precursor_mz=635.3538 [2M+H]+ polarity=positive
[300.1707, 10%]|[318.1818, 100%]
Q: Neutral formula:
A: C17H23N3O3
Q: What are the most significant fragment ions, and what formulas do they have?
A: 318.1818 C17H24N3O3+, 300.1707 C17H22N3O2+
Q: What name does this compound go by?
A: 3-[4-(2-hydroxycyclopentyl)piperazine-1-carbonyl]benzamide
Q: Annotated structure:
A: NC(=O)c1cccc(C(=O)N2CCN(C3CCCC3O)CC2)c1
Q: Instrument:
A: Bruker timsTOF Pro 2
Q: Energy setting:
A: 40 eV
Q: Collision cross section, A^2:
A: 252.5
